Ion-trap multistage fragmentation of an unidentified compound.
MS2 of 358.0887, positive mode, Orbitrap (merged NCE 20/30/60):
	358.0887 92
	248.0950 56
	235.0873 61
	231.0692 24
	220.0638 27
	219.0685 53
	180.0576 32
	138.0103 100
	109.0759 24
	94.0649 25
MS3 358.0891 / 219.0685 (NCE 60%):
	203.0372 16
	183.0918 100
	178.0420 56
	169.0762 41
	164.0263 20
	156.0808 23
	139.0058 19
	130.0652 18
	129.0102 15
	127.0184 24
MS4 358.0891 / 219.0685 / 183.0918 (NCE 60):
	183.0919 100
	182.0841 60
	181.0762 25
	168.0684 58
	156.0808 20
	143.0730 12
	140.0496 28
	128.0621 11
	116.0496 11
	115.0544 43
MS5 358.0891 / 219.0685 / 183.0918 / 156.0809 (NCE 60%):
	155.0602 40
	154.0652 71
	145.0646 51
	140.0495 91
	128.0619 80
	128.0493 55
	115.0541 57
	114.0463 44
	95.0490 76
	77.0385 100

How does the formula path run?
C17H17ClN5S+, minus C5H5N3S gives C12H12ClN2+, minus ClH gives C12H11N2+, minus CHN gives C11H10N+
{"adduct": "[M+H]+", "formula": "C17H16ClN5S", "smiles": "CC(C)c1c(NCc2nc(C#N)cs2)cnn1-c1ccccc1Cl"}
